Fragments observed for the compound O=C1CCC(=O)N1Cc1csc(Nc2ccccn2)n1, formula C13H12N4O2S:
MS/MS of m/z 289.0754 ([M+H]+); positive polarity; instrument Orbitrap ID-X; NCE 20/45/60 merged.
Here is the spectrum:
289.075 100.0; 190.043 87.3; 96.044 12.6; 163.032 11.3; 105.045 6.4; 120.056 5.2; 119.060 5.0; 150.025 4.5; 86.006 4.1; 157.063 4.1; 44.979 2.9; 146.071 2.8; 149.017 2.6; 112.021 2.5; 70.995 2.4
